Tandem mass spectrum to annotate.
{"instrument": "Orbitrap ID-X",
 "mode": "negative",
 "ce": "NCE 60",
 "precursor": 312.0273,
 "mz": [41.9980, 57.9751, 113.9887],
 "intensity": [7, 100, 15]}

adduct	[M-H]-
neutral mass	313.0344
fragments	113.9887 C3H2N2OS-
formula	C15H11N3OS2
rdbe	12
groups	aniline nitrogen; benzene ring
smiles	S=c1[nH]nc(CN2c3ccccc3Sc3ccccc32)o1
